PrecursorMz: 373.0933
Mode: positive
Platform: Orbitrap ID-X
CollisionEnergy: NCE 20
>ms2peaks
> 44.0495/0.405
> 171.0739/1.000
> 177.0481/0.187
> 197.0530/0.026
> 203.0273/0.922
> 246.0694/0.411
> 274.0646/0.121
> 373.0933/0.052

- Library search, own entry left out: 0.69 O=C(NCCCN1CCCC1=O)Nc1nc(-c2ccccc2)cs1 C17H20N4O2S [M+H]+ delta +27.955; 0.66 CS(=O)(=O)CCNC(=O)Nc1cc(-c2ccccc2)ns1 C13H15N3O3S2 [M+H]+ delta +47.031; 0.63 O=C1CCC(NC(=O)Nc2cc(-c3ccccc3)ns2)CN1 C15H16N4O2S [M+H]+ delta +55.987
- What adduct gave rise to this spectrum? [M+H]+
- What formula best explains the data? C15H15F3N4O2S
- Substructure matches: amide, urea, benzene ring, trifluoromethyl
- Identify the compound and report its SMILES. CC(NC(=O)Nc1csnc1-c1ccccc1)C(=O)NCC(F)(F)F
